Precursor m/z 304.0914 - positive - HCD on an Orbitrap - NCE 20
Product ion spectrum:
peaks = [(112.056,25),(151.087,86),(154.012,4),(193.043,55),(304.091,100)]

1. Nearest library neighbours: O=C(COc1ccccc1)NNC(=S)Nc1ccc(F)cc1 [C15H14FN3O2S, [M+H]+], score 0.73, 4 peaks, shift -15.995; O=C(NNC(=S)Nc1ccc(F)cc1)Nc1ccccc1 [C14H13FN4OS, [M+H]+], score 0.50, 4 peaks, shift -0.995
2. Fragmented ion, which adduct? [M+H]+
3. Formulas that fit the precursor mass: C15H14FN3OS (-0.1 ppm), C9H22ClN3O2S2 (-0.2 ppm), C8H11F2N9S (+5.0 ppm); 24 CHNOPSFCl formulas within 5 ppm
4. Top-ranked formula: C15H14FN3OS
5. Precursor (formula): C15H15FN3OS+
6. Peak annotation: 193.043 C9H9N2OS+, 154.012 C7H5FNS+, 151.087 C8H11N2O+, 112.056 C6H7FN+
7. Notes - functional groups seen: amide; aniline nitrogen; benzene ring; aryl fluoride
8. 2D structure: N(C(=S)Nc1ccc(NC(C)=O)cc1)c1ccc(F)cc1
